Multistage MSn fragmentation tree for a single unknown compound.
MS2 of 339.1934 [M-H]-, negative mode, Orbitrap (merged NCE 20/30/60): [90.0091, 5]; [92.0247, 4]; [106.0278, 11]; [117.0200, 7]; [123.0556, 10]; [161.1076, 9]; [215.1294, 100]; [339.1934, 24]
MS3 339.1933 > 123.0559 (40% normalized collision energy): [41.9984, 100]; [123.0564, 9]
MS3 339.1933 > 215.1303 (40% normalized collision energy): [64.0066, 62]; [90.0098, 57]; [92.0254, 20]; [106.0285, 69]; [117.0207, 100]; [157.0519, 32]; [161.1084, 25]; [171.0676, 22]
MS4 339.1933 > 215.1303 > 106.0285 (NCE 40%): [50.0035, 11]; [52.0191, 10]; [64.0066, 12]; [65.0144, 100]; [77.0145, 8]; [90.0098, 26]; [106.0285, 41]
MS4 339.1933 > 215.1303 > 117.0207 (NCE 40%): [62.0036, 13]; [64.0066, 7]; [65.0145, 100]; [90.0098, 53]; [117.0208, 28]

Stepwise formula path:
C18H23N6O- -(C6H8N2O)-> C12H15N4- -(C8H13)-> C4H2N4-
C18H23N6O- -(C6H8N2O)-> C12H15N4- -(C7H14)-> C5HN4-
1. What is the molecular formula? C18H24N6O
2. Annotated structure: CCCC(CCC)C(=O)Nc1c(C#N)cnn1-c1nc(C)cc(C)n1
